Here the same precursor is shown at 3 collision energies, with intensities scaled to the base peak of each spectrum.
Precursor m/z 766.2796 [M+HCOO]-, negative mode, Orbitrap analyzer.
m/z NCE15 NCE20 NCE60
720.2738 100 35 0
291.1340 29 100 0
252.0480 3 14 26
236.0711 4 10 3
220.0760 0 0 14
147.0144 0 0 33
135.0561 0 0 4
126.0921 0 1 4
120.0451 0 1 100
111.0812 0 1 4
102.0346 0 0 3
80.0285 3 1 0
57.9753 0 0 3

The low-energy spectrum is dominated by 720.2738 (C41H42N3O7S-), the high-energy spectrum by 120.0451 (C7H6NO-).
fragments: 720.2738 C41H42N3O7S-, 291.1340 C15H19N2O4-, 147.0144 C8H5NS-, 120.0451 C7H6NO-
formula: C41H43N3O7S
smiles: O=C(CCCCCCC(=O)Nc1ccc(C2OC(CSc3nc(-c4ccccc4)c(-c4ccccc4)o3)CC(c3ccc(CO)cc3)O2)cc1)NO
name: Tubacin
